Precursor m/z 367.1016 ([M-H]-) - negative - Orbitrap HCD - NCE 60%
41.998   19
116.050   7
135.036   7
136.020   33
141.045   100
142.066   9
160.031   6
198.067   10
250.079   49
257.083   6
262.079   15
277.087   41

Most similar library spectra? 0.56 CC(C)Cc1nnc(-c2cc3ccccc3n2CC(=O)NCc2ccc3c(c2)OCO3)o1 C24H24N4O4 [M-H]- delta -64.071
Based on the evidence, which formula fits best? C19H14F2N4O2
Determine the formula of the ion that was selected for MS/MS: C19H13F2N4O2-
Ring/double-bond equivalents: 14
Molecular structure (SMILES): Fc1cc(F)ccc1NC(=O)Cn1c(-c2nnc(C)o2)cc2ccccc21
